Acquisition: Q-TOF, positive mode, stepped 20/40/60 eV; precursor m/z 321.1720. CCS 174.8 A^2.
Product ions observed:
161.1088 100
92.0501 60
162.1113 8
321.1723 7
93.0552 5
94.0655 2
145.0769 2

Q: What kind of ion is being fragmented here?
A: [M+H]+
Q: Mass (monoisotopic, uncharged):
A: 320.1637
Q: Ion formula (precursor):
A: C19H21N4O+
Q: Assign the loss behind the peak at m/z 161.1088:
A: C9H8N2O
Q: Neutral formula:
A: C19H20N4O
Q: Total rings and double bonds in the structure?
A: 12
Q: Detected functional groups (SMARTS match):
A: tertiary amine, benzene ring, pyridine
Q: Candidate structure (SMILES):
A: Cc1cccc(-c2noc(CN(Cc3cccnc3)C3CC3)n2)c1
